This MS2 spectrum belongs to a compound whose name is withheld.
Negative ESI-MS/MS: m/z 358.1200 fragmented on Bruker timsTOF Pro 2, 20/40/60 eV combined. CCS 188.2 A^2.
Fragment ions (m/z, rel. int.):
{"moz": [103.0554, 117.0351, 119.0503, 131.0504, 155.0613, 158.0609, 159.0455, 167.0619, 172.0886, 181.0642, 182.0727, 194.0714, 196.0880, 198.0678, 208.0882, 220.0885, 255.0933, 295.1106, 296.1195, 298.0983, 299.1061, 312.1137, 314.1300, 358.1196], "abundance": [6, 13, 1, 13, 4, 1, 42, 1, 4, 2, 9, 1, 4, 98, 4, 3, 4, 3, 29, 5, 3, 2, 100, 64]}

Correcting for [M-H]-, the parent compound comes out at 358.1200 + 1.0073 = 359.1273 Da.
My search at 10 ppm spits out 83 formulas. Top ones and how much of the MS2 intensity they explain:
C21H17N3O3 +0.8 ppm, 100%
C11H15F2N9O3 +1.9 ppm, 100%
C19H22NO4P -3.8 ppm, 100%
Fragment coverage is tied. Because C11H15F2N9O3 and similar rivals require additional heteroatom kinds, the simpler C21H17N3O3 is chosen (+0.8 ppm; RDBE 15).
Formulas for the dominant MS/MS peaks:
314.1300 C20H16N3O-, loss of CO2
198.0678 C11H8N3O-, loss of C10H8O2
182.0727 C11H8N3-, loss of C10H8O3
159.0455 C10H7O2-, loss of C11H9N3O
131.0504 C9H7O-, loss of C12H9N3O2
117.0351 C8H5O-, loss of C13H11N3O2
103.0554 C8H7-, loss of C13H9N3O3
Matched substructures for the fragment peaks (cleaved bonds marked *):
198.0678 *C(=O)Nc1cc(-c2ncc[nH]2)ccc1C
159.0455 *c1c(C)c2ccccc2oc1=O
All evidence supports C21H17N3O3 with the connectivity Cc1ccc(-c2ncc[nH]2)cc1NC(=O)c1c(C)c2ccccc2oc1=O.
